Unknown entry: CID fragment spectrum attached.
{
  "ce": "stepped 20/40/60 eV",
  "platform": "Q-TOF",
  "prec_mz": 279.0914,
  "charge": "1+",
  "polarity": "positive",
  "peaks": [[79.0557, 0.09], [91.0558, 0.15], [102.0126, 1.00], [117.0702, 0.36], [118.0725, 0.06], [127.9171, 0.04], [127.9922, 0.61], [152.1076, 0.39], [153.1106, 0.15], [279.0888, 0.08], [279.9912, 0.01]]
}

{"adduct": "[M+H]+", "formula": "C12H14N4O2S", "smiles": "O=C(Nc1cnns1)NC(CO)Cc1ccccc1"}
